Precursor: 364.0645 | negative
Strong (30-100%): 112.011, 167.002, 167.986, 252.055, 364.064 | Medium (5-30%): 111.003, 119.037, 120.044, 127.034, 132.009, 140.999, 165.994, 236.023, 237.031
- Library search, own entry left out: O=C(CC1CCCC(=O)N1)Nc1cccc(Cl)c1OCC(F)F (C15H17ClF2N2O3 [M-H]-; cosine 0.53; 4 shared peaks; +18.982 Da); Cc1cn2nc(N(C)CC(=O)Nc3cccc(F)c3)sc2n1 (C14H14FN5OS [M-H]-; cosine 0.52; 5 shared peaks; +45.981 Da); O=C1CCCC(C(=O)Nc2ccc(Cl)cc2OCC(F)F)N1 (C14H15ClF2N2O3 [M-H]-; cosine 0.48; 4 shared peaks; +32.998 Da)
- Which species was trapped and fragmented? [M-H]-
- Candidate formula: C15H16ClN5O2S
- Detected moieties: amide, methoxy, benzene ring, imidazole, aryl chloride
- Any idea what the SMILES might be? COc1ccc(Cl)cc1NC(=O)CN(C)c1nn2cc(C)nc2s1
- Which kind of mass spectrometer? Bruker timsTOF Pro 2
- CE: stepped 20/40/60 eV
- Collision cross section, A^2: 186.4
